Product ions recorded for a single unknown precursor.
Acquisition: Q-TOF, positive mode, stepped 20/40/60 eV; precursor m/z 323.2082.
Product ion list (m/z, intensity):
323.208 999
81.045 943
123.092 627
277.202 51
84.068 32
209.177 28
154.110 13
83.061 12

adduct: [M+H]+
neutral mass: 322.2005
neutral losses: CH2O2 (formic acid (or H2O + CO)) to 277.202
formula: C16H26N4O3
rdbe: 6
smiles: CC(C)n1ccc(CN2CCN(C3(C(=O)O)CCOC3)CC2)n1
